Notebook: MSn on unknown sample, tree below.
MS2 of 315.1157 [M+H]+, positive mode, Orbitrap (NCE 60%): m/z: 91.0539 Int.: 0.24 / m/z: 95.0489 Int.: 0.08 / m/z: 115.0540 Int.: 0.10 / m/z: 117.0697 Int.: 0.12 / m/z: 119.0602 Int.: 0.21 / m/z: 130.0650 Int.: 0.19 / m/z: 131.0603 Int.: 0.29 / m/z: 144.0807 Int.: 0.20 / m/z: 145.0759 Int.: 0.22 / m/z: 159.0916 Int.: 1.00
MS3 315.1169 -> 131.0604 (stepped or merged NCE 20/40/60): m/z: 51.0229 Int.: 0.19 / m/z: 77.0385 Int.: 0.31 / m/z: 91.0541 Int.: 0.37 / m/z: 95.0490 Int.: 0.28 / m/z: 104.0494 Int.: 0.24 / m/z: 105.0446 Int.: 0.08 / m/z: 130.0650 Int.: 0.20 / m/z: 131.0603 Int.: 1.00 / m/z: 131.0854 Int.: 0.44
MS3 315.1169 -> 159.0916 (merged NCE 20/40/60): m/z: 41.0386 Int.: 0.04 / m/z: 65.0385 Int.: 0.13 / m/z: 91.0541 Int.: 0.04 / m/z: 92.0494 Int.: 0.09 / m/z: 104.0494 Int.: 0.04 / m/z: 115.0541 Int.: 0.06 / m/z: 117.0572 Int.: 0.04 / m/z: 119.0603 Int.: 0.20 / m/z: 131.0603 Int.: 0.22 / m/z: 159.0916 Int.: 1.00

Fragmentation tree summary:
C17H19N2O2S+ -(C9H12O2S)-> C8H7N2+
C17H19N2O2S+ -(C7H8O2S)-> C10H11N2+
Question: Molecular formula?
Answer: C17H18N2O2S
Question: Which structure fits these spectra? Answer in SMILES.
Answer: Cc1ccc(S(=O)(=O)NN=C(c2ccccc2)C2CC2)cc1
